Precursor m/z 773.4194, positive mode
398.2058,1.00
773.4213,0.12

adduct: [2M+Na]+
neutral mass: 375.2158
formula: C20H29N3O4
precursor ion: C40H58N6NaO8+
fragments: 398.2058 C20H29N3NaO4+
rdbe: 8
instrument: Bruker timsTOF Pro 2
collision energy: 20 eV
ccs: 283.5
